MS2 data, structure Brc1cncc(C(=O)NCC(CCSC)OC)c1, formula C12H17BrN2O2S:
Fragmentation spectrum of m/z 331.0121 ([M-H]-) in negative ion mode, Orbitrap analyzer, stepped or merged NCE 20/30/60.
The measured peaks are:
331.010 117
283.007 204
250.981 24
155.944 130
78.918 999
46.995 178
